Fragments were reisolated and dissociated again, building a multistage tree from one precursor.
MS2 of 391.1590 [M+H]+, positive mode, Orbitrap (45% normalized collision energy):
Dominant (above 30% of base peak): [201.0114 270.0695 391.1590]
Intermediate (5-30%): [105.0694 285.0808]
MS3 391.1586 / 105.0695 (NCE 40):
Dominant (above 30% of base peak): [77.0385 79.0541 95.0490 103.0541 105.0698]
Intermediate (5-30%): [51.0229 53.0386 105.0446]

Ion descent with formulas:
C22H23N4OS+, minus C14H14N4OS gives C8H9+
Formula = C22H22N4OS
Smiles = CCCc1[nH]n(-c2nc3ccccc3s2)c(=O)c1C=NCCc1ccccc1
